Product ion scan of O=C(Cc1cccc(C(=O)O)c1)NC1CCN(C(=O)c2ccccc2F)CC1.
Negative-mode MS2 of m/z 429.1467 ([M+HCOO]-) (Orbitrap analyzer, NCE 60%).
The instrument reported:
```
	91.055 (1.00) "C7H7-"
	135.044 (0.92) "C8H7O2-"
	145.040 (0.35)
	117.034 (0.17) "C8H5O-"
	263.082 (0.09)
	41.998 (0.04) "CNO-"
	116.050 (0.03) "C8H6N-"
	201.102 (0.03) "C12H13N2O-"
```
